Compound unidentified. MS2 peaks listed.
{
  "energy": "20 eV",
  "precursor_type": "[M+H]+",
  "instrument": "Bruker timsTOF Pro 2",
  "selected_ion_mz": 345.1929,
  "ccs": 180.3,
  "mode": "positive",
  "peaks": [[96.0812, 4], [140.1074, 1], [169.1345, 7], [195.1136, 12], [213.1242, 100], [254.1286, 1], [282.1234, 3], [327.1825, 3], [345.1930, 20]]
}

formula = C18H24N4O3
name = 2-{3-hydroxy-1-[3-(4-methylphenyl)-1,2,4-oxadiazol-5-yl]piperidin-3-yl}-N,N-dimethylacetamide
smiles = CN(C)C(=O)CC1(O)CCCN(c2nc(-c3ccc(C)cc3)no2)C1
